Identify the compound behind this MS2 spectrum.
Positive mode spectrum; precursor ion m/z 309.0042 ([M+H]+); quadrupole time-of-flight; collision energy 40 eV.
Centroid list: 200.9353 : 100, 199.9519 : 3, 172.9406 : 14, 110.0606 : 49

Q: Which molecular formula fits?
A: C13H10BrFN2O
Q: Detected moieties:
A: amide; benzene ring; pyridine; aryl fluoride; aryl bromide
Q: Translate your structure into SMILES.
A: Cc1cc(NC(=O)c2c(F)cccc2Br)ccn1
